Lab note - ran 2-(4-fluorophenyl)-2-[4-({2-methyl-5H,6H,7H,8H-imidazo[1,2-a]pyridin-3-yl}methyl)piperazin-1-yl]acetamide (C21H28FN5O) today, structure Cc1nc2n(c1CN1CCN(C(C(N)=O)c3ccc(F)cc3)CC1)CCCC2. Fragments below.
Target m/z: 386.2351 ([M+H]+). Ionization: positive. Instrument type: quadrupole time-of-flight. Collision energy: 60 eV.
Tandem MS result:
strong (>30%): 137.1080 149.1081 150.1156
medium (5-30%): 95.0614 96.0691 98.0850 [C5H10N2+] 109.0769 124.0565 [C7H7FN+]
